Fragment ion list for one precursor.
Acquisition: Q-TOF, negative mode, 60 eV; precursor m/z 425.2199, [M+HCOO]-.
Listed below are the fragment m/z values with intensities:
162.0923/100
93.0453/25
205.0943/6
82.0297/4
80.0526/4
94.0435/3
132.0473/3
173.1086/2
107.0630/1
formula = C22H28N4O2
groups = amide, benzene ring, pyridine, piperidine
smiles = CC(C)NC(=O)c1ccc(C(=O)NCC2CCN(c3ccncc3)CC2)cc1
